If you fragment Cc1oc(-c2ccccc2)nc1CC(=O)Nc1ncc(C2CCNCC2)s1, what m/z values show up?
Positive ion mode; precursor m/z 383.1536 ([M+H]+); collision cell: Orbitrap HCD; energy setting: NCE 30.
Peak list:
(108.080 0.03); (172.075 0.02) "C11H10NO+"; (174.091 0.05) "C11H12NO+"; (184.090 1.00) "C8H14N3S+"; (200.070 0.96) "C12H10NO2+"; (210.069 0.07) "C9H12N3OS+"; (383.154 0.03) "C20H23N4O2S+"
